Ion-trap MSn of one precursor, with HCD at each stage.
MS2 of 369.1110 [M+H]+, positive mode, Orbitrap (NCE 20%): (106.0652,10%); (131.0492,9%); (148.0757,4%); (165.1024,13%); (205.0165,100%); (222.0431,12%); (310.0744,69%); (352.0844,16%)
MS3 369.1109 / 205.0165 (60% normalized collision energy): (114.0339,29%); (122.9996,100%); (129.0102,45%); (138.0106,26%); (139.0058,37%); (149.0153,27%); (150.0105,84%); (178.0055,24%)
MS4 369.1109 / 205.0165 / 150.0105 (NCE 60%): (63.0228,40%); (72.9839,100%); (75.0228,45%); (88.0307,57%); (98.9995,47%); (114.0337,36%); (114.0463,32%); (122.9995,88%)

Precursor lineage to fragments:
C19H18ClN4O2+, minus C9H12N2O gives C10H6ClN2O+, minus C2HNO gives C8H5ClN+
Anyone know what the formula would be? C19H17ClN4O2. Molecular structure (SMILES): c1ccccc1C(CC(N)=O)NC(=O)c1cn[nH]c1-c1ccccc1Cl.
